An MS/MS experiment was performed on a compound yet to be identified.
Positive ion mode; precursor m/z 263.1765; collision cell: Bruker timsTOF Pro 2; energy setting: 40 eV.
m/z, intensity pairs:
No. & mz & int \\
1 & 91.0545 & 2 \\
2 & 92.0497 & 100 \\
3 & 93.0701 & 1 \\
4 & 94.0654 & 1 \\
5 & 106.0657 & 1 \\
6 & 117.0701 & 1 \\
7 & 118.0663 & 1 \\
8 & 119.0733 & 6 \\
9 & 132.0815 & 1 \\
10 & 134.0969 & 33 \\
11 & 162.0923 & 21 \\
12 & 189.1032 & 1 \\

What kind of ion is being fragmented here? [M+H]+. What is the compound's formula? C15H22N2O2. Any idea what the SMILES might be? CC(C)Nc1cccc(C(=O)N(CCO)C2CC2)c1.
